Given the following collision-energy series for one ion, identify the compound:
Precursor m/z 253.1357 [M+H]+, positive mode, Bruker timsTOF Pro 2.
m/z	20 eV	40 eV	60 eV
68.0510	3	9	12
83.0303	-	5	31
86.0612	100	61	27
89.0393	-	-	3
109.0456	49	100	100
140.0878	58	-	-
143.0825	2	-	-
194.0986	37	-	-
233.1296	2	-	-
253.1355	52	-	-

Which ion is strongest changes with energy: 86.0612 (C4H8NO+) at the low end, 109.0456 (C7H6F+) at the high end.
FORMULA	C13H17FN2O2
SMILES	CN(Cc1ccc(F)cc1)C(=O)C1CC(O)CN1
